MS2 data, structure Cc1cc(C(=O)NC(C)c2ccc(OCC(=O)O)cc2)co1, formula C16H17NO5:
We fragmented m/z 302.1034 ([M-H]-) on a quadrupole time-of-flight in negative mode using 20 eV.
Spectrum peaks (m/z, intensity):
(119.0507, 100) C8H7O-|(124.0405, 37) C6H6NO2-|(244.0983, 8) C14H14NO3-|(302.1039, 11) C16H16NO5-
CCS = 185.3
